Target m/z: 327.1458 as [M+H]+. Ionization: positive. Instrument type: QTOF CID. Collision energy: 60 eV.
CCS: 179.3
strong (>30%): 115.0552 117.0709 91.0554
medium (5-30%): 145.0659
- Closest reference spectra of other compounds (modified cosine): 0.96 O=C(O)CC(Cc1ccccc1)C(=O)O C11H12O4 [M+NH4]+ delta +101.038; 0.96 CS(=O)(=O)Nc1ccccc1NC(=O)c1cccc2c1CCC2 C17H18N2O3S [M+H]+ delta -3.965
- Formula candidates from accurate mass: C17H18N4O3 (+1.9 ppm), C15H20F2N4S (+2.6 ppm), C14H25ClF2N2S (-3.0 ppm), C14H24F2O4S (+6.7 ppm); 45 CHNOPSFCl formulas within 10 ppm
- What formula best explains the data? C17H18N4O3
- Structural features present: carboxylic acid; amide; benzene ring
- Resolved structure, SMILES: Cc1nnc2n1CC(C(=O)O)N(C(=O)c1cccc3c1CCC3)C2
